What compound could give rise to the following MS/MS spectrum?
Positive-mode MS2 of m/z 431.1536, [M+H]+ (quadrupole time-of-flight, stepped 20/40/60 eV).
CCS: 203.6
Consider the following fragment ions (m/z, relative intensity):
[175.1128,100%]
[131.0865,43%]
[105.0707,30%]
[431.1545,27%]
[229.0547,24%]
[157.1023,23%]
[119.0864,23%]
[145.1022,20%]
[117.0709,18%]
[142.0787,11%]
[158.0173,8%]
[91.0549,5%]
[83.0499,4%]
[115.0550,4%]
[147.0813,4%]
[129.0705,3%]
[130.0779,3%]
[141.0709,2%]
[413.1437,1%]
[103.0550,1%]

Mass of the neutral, [M+H]+ basis: 431.1536 - 1.0073 = 430.1463 Da
formula_candidates=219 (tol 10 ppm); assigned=C23H24ClFN2O3; error=+0.9 ppm; rdbe=12
Subformula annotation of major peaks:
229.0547 C10H11ClFN2O+, loss of C13H14O2
158.0173 C7H6ClFN+, loss of C16H19NO3
83.0499 C5H7O+, loss of C18H18ClFN2O2
The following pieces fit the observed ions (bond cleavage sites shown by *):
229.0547 *NC1CCN(c2ccc(Cl)c(F)c2)C1=O
158.0173 *CN(*)c1ccc(Cl)c(F)c1
83.0499 *C1(*)CCOCC1
It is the C23H24ClFN2O3 compound drawn as Cc1ccccc1C1(C(=O)NC2CCN(c3ccc(Cl)c(F)c3)C2=O)CCOCC1.
